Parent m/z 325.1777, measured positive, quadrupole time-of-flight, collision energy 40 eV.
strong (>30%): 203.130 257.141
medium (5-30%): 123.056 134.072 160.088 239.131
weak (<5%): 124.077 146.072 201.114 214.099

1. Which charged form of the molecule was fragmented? [M+H]+
2. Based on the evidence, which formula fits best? C17H20N6O
3. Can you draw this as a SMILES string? c1cccc2[nH]c(N3CCN(C(=O)CCn4cccn4)CC3)nc12
